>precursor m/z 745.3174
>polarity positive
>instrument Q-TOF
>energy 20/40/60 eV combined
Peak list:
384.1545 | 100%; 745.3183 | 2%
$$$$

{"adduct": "[2M+Na]+", "neutral_mass": "361.1638", "formula": "C18H23N3O5"}
